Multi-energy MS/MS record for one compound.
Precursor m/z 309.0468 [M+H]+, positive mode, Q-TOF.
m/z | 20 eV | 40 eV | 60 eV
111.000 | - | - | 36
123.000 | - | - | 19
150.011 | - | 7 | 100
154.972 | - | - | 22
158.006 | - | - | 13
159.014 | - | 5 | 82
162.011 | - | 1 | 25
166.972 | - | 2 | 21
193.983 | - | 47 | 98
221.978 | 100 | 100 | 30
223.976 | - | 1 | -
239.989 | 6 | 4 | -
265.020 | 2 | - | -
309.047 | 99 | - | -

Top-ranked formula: C14H13ClN2O2S
Elucidated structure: C1COCCN1C(=O)c1csc(-c2cccc(Cl)c2)n1
